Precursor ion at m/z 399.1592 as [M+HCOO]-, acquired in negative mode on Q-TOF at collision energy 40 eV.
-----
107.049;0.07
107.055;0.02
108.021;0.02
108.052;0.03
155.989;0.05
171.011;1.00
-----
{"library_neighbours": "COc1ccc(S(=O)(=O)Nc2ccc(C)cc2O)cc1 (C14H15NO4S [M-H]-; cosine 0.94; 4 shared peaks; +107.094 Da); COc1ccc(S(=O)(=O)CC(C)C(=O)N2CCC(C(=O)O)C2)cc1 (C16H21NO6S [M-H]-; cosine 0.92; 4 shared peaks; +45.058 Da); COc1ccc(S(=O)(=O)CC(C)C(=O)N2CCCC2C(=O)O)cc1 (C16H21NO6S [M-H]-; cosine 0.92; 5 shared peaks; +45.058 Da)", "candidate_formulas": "C17H26N2O4S (-0.9 ppm), C10H26N8O2S2 (-2.9 ppm), C21H18N6 (+4.8 ppm), C9H22F4N6O4 (-8.1 ppm); 61 CHNOPSFCl formulas within 10 ppm", "formula": "C17H26N2O4S", "fragments": "171.011 C7H7O3S-, 155.989 C6H4O3S-, 107.049 C7H7O-", "smiles": "COc1ccc(S(=O)(=O)CC(C)C(=O)NCCC2CCNC2)cc1"}
